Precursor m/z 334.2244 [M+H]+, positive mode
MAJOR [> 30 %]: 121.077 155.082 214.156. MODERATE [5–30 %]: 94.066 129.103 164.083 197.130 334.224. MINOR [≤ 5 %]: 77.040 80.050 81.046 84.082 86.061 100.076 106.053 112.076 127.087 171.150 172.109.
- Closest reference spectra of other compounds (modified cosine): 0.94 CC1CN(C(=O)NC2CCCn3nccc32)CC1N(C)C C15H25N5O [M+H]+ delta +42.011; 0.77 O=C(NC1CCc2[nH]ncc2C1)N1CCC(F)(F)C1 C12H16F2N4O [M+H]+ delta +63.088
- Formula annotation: C17H27N5O2
- Identify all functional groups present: tertiary amine; urea; morpholine; pyrrolidine; pyrazole
- Annotated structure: n12nccc1C(NC(=O)N1CC(N3CCOCC3)CC1C)CCC2
- Instrument: Bruker timsTOF Pro 2
- Energy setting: 20/40/60 eV combined
- Collision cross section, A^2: 179.1
